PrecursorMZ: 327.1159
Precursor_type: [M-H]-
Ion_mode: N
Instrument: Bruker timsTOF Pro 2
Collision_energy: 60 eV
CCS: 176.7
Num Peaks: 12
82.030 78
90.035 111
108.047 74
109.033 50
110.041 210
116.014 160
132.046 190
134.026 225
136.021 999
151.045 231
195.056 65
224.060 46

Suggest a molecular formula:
C18H17FN2O3
What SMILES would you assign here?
CC(=O)Nc1ccc(F)c(C(=O)N2c3ccccc3OCC2C)c1
